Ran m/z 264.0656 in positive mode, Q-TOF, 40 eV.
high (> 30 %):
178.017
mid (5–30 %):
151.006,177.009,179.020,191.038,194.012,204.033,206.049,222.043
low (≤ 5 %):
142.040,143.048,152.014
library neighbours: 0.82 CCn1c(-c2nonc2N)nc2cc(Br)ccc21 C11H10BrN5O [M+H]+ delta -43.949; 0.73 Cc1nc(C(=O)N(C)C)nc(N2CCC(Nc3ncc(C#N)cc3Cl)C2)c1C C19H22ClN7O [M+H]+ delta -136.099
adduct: [M+H]+
formula: C11H10ClN5O
smiles: CCn1c(-c2nonc2N)nc2ccc(Cl)cc21
